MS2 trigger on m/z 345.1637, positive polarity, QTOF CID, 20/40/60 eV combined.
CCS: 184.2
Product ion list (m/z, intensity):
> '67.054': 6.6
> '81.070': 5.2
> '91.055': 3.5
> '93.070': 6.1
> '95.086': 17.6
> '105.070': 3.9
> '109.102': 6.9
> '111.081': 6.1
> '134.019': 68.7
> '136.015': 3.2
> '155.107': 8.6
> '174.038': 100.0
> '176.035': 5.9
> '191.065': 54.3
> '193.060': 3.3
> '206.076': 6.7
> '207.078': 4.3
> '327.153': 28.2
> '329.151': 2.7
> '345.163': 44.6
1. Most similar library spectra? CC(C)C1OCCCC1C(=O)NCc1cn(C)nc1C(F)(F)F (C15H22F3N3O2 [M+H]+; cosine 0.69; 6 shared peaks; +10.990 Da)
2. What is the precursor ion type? [M+H]+
3. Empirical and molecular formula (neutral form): C19H24N2O2S
4. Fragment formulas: 327.153 C19H23N2OS+, 191.065 C10H11N2S+, 174.038 C10H8NS+
5. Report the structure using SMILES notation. CCC1CC(CC(=O)NCc2nc(-c3ccccc3)cs2)CCO1
